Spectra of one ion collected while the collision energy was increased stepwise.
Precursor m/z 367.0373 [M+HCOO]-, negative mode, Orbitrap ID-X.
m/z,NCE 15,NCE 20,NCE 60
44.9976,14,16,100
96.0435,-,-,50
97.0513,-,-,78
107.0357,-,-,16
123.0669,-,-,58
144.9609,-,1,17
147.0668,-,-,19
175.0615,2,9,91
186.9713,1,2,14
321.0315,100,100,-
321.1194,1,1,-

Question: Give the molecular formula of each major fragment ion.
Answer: 321.0315 C14H11Cl2N4O-; 175.0615 C8H7N4O-; 147.0668 C7H7N4-; 144.9609 C6H3Cl2-; 97.0513 C3H5N4-; 96.0435 C3H4N4-
Question: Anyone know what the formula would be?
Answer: C14H12Cl2N4O
Question: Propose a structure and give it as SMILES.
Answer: Cc1nc(NCc2ccc(-c3cc(Cl)cc(Cl)c3)o2)n[nH]1
